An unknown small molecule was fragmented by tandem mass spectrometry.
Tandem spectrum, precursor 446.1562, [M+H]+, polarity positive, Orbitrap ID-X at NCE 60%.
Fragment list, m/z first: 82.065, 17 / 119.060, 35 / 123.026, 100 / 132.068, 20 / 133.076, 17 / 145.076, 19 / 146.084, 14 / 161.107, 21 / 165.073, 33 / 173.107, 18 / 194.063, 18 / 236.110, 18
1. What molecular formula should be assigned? C22H27N3O3S2
2. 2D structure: CC(C)Sc1ccc(CC(=O)NCCN2c3ccccc3N(C3CC3)S2(=O)=O)cc1
